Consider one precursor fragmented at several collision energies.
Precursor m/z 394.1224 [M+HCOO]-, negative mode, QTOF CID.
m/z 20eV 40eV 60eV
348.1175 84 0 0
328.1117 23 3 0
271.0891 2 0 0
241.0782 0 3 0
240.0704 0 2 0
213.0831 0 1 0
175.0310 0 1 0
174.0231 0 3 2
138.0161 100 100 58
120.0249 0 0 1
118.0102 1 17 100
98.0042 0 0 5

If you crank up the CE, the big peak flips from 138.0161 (C7H2F2N-) to 118.0102 (C7HFN-).
1. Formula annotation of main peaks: 348.1175 C17H16F2N3O3-; 138.0161 C7H2F2N-; 118.0102 C7HFN-
2. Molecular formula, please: C17H17F2N3O3
3. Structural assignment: CNC(=O)C12CCOCC1CN(C(=O)c1c(F)cc(C#N)cc1F)C2
